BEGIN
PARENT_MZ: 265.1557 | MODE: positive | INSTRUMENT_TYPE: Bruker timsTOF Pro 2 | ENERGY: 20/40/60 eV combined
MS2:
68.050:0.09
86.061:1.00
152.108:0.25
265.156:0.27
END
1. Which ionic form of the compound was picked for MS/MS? [M+H]+
2. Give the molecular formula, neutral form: C14H20N2O3
3. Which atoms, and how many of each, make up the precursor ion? C14H21N2O3+
4. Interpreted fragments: 152.108 C9H14NO+; 86.061 C4H8NO+; 68.050 C4H6N+
5. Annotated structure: C1NC(C(=O)NCCOc2ccc(C)cc2)CC1O
